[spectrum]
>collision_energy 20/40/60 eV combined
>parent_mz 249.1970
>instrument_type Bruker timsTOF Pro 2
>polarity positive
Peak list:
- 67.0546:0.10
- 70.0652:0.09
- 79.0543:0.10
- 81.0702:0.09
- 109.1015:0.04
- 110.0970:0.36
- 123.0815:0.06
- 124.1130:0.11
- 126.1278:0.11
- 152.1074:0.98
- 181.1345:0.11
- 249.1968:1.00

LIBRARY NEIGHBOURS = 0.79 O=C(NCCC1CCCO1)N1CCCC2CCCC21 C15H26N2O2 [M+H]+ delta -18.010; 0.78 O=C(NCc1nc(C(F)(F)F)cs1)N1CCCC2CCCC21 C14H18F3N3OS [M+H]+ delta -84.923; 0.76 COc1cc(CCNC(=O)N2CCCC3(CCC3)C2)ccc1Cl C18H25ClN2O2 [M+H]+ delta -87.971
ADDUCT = [M+H-H2O]+
CANDIDATE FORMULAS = C15H26N2O2 (+3.2 ppm), C10H27ClN6 (+6.4 ppm), C8H23FN8O (+9.0 ppm); 5 CHNOPSFCl formulas within 10 ppm
FORMULA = C15H26N2O2
NAME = 3-cyclopropyl-N-[2-(1-hydroxycyclobutyl)ethyl]piperidine-1-carboxamide
SMILES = C1CCC(C2CC2)CN1C(=O)NCCC1(O)CCC1
